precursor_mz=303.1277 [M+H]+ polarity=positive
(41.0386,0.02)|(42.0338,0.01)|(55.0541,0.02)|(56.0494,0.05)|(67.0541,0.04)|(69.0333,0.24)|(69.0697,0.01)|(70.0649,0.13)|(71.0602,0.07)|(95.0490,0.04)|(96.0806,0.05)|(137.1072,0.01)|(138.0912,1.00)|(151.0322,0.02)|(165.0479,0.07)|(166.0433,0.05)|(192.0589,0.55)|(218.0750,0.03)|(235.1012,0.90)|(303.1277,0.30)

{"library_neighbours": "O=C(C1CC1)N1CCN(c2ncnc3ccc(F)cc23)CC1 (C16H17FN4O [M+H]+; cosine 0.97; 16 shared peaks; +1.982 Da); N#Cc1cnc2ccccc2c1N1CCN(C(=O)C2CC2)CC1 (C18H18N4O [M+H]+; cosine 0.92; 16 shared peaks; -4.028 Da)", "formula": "C15H18N4OS", "smiles": "Cc1csc2c(N3CCN(C(=O)C4CC4)CC3)ncnc12", "instrument": "Orbitrap ID-X", "collision_energy": "NCE 45%"}
